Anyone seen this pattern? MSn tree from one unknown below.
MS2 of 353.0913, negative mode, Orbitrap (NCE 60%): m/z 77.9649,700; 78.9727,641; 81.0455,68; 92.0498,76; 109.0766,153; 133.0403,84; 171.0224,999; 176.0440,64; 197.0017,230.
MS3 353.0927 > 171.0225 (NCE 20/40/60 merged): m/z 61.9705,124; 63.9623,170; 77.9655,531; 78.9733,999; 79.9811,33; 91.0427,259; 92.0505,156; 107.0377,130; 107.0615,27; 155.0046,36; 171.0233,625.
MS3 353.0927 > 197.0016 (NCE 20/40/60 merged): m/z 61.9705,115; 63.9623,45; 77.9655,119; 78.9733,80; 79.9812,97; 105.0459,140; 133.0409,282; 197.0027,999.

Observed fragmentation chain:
C14H17N4O5S- -(C8H10N2O3)-> C6H7N2O2S-
C14H17N4O5S- -(C7H12N2O2)-> C7H5N2O3S-
Question: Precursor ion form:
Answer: [M+HCOO]-
Question: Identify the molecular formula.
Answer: C13H16N4O3S
Question: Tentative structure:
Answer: CCn1ncc(C(=O)Nc2ccc(S(N)(=O)=O)cc2)c1C
